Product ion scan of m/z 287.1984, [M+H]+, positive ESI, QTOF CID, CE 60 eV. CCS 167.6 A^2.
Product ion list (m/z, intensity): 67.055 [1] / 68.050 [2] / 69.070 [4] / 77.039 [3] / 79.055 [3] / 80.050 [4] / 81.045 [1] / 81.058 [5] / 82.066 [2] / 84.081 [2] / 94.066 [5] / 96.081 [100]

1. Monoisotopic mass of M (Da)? 286.1906
2. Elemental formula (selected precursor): C15H23N6+
3. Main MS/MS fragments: 96.081 C6H10N+; 94.066 C6H8N+; 81.058 C5H7N+; 80.050 C5H6N+; 69.070 C5H9+
4. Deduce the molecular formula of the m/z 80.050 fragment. C5H6N+
5. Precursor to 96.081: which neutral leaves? C9H13N5
6. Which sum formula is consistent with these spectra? C15H22N6
7. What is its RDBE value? 8
8. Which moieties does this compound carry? tertiary amine; pyrrolidine; pyrazole
9. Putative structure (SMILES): n1(C)c(CN2CCCC2Cn2cccn2)nnc1C1CC1
